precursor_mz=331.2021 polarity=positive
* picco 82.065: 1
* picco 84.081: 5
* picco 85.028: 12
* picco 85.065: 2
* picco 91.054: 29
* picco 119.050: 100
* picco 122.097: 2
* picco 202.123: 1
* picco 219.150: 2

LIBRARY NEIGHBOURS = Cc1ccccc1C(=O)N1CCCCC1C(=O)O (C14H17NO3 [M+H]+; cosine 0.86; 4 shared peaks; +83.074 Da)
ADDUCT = [M+H]+
NEUTRAL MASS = 330.1943
FORMULA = C19H26N2O3
RDBE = 8
SMILES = CCOC1CC1C(=O)N1CCC(NC(=O)c2ccccc2C)CC1
INSTRUMENT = Bruker timsTOF Pro 2
COLLISION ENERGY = 40 eV
CCS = 182.3
